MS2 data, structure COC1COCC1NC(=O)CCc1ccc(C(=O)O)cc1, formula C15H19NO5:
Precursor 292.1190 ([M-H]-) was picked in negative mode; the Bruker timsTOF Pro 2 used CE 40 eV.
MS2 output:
82.0297 6
84.0458 100
94.0297 8
103.0551 48
107.0380 22
131.0503 93
133.0658 15
145.0656 31
148.0764 19
156.0815 9
196.0763 14
203.0940 21
216.1024 7
248.1282 11
292.1186 6
